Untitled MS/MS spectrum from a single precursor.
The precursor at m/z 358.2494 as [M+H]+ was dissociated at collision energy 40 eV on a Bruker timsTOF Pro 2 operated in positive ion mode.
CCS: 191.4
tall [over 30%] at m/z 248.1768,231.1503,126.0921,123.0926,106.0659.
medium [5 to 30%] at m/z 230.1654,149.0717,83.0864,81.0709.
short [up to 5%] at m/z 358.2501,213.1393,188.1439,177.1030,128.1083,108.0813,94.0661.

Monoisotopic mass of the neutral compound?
357.2416
Which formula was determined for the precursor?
C21H32N3O2+
Which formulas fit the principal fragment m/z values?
248.1768 C14H22N3O+; 231.1503 C14H19N2O+; 230.1654 C14H20N3+; 149.0717 C8H9N2O+; 126.0921 C7H12NO+; 123.0926 C7H11N2+; 106.0659 C7H8N+; 83.0864 C6H11+
m/z 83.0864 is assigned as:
C6H11+
Determine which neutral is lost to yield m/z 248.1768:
C7H10O
Neutral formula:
C21H31N3O2
Unsaturation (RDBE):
8
Does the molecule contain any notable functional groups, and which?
amide, pyridine
Compound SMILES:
Cc1cnccc1CNC(=O)C1CCC(NC(=O)CC2CCCC2)CC1
